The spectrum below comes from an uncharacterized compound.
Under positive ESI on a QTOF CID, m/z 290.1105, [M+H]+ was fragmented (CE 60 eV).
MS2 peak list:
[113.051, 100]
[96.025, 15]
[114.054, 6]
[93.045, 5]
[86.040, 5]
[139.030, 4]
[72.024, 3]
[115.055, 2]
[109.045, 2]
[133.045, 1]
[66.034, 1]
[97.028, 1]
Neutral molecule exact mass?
289.1027
Precursor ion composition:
C15H14F2N3O+
Write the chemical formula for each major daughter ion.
139.030 C6H4FN2O+, 113.051 C5H6FN2+, 96.025 C5H3FN+, 93.045 C5H5N2+
Assignment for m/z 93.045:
C5H5N2+
Neutral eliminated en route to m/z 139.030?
C9H10FN
What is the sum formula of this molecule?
C15H13F2N3O
Degree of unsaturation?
10
Groups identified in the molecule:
urea, benzene ring, pyridine, aryl fluoride
Output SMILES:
O=C(Nc1ccncc1F)NC1CC1c1ccccc1F
